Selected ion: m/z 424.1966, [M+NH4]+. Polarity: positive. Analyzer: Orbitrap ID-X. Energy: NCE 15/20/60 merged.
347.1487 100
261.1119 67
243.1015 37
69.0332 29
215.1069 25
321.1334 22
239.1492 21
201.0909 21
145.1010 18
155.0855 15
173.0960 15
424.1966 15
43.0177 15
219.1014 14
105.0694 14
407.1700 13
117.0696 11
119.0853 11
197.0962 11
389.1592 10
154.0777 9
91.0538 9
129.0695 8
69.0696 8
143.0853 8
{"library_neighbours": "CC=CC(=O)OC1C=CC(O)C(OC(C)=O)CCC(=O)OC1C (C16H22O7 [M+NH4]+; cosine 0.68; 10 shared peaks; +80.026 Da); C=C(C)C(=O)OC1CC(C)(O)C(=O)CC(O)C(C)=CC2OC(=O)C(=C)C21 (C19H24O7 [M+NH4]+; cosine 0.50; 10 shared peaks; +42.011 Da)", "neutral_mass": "406.1628", "candidate_formulas": "C21H26O8 (0.0 ppm), C16H31N4O2PS2 (+0.4 ppm), C16H23N8O3P (-0.7 ppm), C20H30ClF2O2P (-3.0 ppm), C21H30Cl2F2O (-3.5 ppm); 74 CHNOPSFCl formulas within 5 ppm", "formula": "C21H26O8", "np_class": "Terpenoids; Sesquiterpenoids; Germacrane sesquiterpenoids", "smiles": "C=C(C)C(=O)OC1C2C(=C)C(=O)OC2CC(C)C=CC(=O)C(C)(O)C1OC(C)=O", "reported_from": "Calea urticifolia, Calea ternifolia"}
